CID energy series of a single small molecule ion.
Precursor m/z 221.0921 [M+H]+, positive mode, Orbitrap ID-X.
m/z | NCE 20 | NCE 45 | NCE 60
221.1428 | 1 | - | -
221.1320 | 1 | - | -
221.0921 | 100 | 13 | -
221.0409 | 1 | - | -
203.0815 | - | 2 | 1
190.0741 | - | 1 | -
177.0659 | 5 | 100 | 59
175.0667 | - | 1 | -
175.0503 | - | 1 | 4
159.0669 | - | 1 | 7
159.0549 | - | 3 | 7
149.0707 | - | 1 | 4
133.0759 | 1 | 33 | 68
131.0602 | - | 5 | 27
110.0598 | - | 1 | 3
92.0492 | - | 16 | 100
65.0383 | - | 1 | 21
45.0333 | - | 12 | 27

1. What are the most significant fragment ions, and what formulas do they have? 177.0659 C9H9N2O2+, 133.0759 C8H9N2+, 131.0602 C8H7N2+, 45.0333 C2H5O+
2. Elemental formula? C11H12N2O3
3. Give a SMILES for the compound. Cc1nc2cc(C(=O)O)ccc2n1CCO
